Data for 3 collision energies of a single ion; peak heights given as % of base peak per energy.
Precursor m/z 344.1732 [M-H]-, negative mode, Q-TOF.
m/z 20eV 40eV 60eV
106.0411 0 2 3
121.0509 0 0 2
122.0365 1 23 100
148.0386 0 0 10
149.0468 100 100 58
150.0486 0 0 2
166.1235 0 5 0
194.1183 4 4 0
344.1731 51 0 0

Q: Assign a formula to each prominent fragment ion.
149.0468 C6H5N4O-
Predicted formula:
C17H23N5O3
Inferred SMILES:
O=C(CCC(=O)NC1CCCCCC1)Nc1ccc2[nH]c(=O)[nH]c2n1
